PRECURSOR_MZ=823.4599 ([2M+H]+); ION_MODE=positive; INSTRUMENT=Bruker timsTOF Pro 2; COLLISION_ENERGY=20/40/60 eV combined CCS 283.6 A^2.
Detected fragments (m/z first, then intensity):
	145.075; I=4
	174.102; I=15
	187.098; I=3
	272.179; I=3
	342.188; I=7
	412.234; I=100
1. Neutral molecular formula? C22H29N5O3
2. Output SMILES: CCOC1(c2nc(C3CCCO3)no2)CCN(Cc2cn3cc(C)ccc3n2)CC1
